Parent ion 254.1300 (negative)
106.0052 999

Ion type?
[M-H]-
Formula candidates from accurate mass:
C15H17N3O (+0.4 ppm), C7H19ClFN7 (-0.7 ppm), C10H17F4N3 (+5.6 ppm), C9H22ClN3O3 (+9.0 ppm), C8H22N3O4P (+9.7 ppm); 11 CHNOPSFCl formulas within 10 ppm
Which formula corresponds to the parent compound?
C15H17N3O
Assigned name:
2-benzyl-5-[(2-methylpropyl)amino]-1,3-oxazole-4-carbonitrile
Suggested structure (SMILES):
CC(C)CNc1oc(Cc2ccccc2)nc1C#N
MS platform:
Bruker timsTOF Pro 2
Energy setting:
40 eV
CCS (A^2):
169.1
